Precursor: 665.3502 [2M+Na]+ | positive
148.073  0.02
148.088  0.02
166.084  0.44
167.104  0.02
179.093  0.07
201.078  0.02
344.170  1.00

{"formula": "C15H23N5O3", "fragments": "344.170 C15H23N5NaO3+; 179.093 C8H11N4O+; 166.084 C7H13NNaO2+", "groups": "carboxylic acid, urea, piperidine, pyrimidine", "smiles": "CN(C)c1nccc(CNC(=O)N2CCCC(CC(=O)O)C2)n1", "instrument": "Bruker timsTOF Pro 2", "collision_energy": "60 eV", "ccs": "241.8"}
